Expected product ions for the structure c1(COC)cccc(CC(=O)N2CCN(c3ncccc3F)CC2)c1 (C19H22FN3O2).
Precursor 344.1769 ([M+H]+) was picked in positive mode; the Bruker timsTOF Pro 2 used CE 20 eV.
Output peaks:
#1 105.0709,23
#2 179.0862,73
#3 180.0938,1000
#4 182.1094,28
#5 312.1511,936
#6 344.1781,92
